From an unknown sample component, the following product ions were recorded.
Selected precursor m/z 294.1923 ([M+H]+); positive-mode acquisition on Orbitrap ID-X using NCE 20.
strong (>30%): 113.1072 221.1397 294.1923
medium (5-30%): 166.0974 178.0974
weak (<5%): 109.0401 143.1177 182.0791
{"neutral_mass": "293.1852", "precursor_ion": "C14H24N5O2+", "fragments": "221.1397 C11H17N4O+, 178.0974 C9H12N3O+, 113.1072 C6H13N2+", "formula": "C14H23N5O2", "rdbe": "6", "groups": "amide, tertiary amine, pyrazole", "smiles": "CCNC(=O)CN1CCCN(C(=O)c2ccnn2C)CC1"}
